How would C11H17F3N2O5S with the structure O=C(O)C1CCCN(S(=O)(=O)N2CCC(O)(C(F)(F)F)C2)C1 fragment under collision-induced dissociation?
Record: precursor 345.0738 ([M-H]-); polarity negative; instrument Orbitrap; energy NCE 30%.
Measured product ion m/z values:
Intense (>30%) | 148.0441 190.0183
Moderate (5-30%) | 128.0721 301.0843 345.0742
Faint (<5%) | 110.0616
